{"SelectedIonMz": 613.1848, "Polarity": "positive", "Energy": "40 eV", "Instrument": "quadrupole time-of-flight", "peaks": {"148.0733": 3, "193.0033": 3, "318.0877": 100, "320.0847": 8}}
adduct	[2M+Na]+
formula	C15H18ClNO3
groups	carboxylic acid; amide; benzene ring; piperidine; aryl chloride
smiles	Cc1cccc(C(=O)N2CCCCC2CC(=O)O)c1Cl
